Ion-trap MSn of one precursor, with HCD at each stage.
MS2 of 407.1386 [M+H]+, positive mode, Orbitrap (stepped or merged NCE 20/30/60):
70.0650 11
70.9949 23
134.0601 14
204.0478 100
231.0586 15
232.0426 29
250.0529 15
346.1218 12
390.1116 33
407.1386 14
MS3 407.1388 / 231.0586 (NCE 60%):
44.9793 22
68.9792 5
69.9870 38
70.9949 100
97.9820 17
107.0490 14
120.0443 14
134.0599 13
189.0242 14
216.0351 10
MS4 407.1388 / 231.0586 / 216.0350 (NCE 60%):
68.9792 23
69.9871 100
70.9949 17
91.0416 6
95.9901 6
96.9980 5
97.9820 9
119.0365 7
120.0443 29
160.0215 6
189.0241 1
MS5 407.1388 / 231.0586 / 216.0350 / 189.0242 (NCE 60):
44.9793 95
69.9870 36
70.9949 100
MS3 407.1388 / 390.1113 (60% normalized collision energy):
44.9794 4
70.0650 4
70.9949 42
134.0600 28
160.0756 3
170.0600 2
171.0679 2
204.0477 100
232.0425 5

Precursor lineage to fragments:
C18H23N4O5S+, minus C6H12N2O4 gives C12H11N2OS+, minus CH3 gives C11H8N2OS+, minus CHN gives C10H7NOS+
C18H23N4O5S+, minus H3N gives C18H20N3O5S+
formula: C18H22N4O5S
smiles: COc1ccccc1-c1nc(CC(=O)NC(CCCNC(N)=O)C(=O)O)cs1
